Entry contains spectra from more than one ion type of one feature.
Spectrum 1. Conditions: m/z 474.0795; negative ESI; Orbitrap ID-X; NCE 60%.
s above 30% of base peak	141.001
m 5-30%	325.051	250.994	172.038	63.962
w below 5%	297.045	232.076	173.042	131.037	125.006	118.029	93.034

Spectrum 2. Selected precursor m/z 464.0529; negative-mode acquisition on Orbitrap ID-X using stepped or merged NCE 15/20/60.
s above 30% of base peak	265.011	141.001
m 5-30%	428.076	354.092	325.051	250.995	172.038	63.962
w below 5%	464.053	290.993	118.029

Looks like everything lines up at 429.0813 from 474.0795 as [M+HCOO]-; 429.0835 from 464.0529 as [M+Cl]- neutral.
1. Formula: C20H19N3O4S2
2. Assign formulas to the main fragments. from the [M+HCOO]- precursor, 250.994 C10H7N2O2S2-; 63.962 O2S-
3. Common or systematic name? 2-{[6-(BENZENESULFONYL)PYRIDAZIN-3-YL]SULFANYL}-N-(4-ETHOXYPHENYL)ACETAMIDE
4. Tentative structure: CCOc1ccc(NC(=O)CSc2ccc(S(=O)(=O)c3ccccc3)nn2)cc1
